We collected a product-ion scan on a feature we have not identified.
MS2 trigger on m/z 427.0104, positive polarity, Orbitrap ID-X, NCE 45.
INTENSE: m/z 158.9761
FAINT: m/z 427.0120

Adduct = [M+H]+
Formula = C18H16Cl2N2O2S2
Smiles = O=S1(=O)CC2N=C(SCc3c(Cl)cccc3Cl)N(c3ccccc3)C2C1
Name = 2,6-dichlorobenzyl 5,5-dioxido-1-phenyl-3a,4,6,6a-tetrahydro-1H-thieno[3,4-d]imidazol-2-yl sulfide
